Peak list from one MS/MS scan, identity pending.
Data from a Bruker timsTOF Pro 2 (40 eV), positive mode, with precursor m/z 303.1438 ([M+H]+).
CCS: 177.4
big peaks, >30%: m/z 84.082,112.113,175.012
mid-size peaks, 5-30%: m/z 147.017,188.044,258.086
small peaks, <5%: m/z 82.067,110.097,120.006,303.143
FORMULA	C13H17F3N4O
SMILES	n1cc(C(=O)NC2CCCN(CC)C2)cnc1C(F)(F)F
